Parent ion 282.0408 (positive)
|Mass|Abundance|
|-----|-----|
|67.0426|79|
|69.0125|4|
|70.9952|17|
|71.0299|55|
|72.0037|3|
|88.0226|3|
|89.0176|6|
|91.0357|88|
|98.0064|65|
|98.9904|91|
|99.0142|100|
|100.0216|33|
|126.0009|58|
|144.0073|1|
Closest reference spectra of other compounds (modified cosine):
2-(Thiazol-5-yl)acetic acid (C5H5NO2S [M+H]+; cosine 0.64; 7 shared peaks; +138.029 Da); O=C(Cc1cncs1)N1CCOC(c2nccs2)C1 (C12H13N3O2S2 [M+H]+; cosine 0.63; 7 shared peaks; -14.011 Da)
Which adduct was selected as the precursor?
[M+H]+
If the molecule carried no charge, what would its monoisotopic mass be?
281.0333
Formula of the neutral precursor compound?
C10H10F3NO3S
Any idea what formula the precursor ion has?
C10H11F3NO3S+
Fragment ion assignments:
126.0009 C5H4NOS+, 100.0216 C4H6NS+, 99.0142 C4H5NS+, 98.9904 C4H3OS+, 98.0064 C4H4NS+, 91.0357 C4H5F2+, 71.0299 C4H4F+, 67.0426 C4H5N+
Identify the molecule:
5-(4,4,4-trifluoro-3-methylbutanamido)thiophene-3-carboxylic acid
Putative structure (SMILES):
CC(CC(=O)Nc1cc(C(=O)O)cs1)C(F)(F)F
Instrument:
Bruker timsTOF Pro 2
Which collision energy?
60 eV
CCS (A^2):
157.8
